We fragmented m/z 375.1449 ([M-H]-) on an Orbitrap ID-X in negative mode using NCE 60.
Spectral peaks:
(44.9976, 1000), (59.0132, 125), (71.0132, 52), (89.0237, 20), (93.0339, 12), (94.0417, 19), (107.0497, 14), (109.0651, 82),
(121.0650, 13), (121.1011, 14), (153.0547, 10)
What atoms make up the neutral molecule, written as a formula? C20H24O7
Connectivity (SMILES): C(=O)(O)C(C)=CC=CC1(C)OC(=O)C23CC=C(C(=O)O)CCC2(O)C1CC3
What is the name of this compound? Demethoxydeacetoxypseudolaric acid b
